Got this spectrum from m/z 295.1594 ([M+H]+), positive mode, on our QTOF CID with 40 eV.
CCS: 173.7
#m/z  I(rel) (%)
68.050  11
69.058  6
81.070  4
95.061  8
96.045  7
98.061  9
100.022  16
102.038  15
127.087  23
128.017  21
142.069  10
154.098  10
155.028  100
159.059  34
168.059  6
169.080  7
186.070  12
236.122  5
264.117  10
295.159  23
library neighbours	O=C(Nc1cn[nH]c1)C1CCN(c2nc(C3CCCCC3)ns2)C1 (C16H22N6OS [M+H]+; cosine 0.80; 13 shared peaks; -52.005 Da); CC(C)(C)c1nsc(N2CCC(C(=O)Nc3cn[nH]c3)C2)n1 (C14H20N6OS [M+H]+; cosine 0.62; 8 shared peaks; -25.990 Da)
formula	C14H22N4OS
neutral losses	CH5N (methylamine) to 264.117
smiles	CNC(=O)C1CCN(c2nc(C3CCCCC3)ns2)C1
